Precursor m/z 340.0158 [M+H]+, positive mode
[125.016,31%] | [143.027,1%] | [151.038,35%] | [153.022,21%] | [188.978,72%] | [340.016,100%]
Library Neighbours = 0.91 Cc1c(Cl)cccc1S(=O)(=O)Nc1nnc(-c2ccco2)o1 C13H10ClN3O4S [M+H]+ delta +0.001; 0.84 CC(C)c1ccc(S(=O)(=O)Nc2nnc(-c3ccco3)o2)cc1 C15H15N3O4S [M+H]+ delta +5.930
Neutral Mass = 339.0081
Formula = C13H10ClN3O4S
Diagnostic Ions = 125.016 = chlorobenzyl
Smiles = Cc1ccc(Cl)c(S(=O)(=O)Nc2nnc(-c3ccco3)o2)c1
Instrument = Bruker timsTOF Pro 2
Collision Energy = 20 eV
Ccs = 170.0
